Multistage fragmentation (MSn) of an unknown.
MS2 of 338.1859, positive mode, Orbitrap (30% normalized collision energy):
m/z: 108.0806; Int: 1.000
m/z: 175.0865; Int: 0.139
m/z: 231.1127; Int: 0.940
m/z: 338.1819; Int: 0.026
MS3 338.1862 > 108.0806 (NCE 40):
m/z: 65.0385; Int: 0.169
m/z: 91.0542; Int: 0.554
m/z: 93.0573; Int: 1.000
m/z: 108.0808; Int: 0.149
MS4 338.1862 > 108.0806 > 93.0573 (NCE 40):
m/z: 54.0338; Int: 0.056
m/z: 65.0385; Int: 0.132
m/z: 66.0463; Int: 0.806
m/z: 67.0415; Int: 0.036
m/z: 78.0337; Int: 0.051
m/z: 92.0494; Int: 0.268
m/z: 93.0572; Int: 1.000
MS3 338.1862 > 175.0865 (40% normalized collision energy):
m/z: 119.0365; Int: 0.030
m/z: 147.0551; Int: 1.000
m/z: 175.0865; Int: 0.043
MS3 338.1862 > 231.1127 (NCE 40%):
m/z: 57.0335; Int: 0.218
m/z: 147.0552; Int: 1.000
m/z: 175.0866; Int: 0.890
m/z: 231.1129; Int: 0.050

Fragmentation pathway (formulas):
C20H24N3O2+ -(C13H14N2O2)-> C7H10N+ -(CH3)-> C6H7N+
C20H24N3O2+ -(C10H13NO)-> C10H11N2O+
C20H24N3O2+ -(C7H9N)-> C13H15N2O2+
ADDUCT	[M+H]+
FORMULA	C20H23N3O2
SMILES	CCC(=O)N1CCCc2ccc(NC(=O)Nc3cccc(C)c3)cc21
